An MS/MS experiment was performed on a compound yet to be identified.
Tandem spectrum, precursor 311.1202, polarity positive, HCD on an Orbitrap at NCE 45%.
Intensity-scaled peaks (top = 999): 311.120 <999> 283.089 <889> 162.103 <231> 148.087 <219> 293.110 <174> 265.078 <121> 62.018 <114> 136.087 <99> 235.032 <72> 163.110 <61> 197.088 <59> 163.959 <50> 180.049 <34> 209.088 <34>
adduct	[M+H]+
neutral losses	H2O (water) to 293.110; C2H4 (ethylene) to 283.089
formula	C15H16F2N2O3
smiles	CCCNc1c(F)cc2c(=O)c(C(=O)O)cn(CC)c2c1F
